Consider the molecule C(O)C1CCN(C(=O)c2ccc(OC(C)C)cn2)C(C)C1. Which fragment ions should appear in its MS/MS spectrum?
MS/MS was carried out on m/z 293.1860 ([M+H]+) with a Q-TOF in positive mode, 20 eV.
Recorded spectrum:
	(293.1868 100) C16H25N2O3+
	(164.0713 35) C9H10NO2+
	(251.1397 21) C13H19N2O3+
	(122.0246 21) C6H4NO2+
	(112.1131 16) C7H14N+
	(151.0512 5) C7H7N2O2+
	(233.1295 5) C13H17N2O2+
	(275.1764 4) C16H23N2O2+
	(94.0299 4) C5H4NO+
	(193.0977 3) C10H13N2O2+
	(139.0511 3)
	(181.0979 3) C9H13N2O2+
Collision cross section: 174.2
